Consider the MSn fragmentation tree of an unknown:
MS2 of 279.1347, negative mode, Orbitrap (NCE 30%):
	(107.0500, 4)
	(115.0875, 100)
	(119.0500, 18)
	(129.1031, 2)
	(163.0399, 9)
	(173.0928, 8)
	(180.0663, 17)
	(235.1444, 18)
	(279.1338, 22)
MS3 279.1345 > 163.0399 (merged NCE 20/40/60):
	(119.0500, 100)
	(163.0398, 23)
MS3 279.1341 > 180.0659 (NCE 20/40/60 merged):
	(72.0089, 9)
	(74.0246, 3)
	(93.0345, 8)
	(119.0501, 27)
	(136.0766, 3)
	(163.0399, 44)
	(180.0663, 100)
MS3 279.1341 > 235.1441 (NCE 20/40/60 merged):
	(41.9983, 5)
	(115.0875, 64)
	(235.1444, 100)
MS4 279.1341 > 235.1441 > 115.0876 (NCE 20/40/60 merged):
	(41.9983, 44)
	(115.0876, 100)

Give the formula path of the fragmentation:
C14H19N2O4- -(C5H12N2O)-> C9H7O3-
C14H19N2O4- -(C5H9NO)-> C9H10NO3-
C14H19N2O4- -(CO2)-> C13H19N2O2- -(C8H8O)-> C5H11N2O-
{"adduct": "[M-H]-", "formula": "C14H20N2O4", "class": "Carboxylic acids and derivatives / Amino acids, peptides, and analogues", "smiles": "CC(C)C(N)C(=O)NC(Cc1ccc(O)cc1)C(=O)O", "name": "Val-Tyr"}
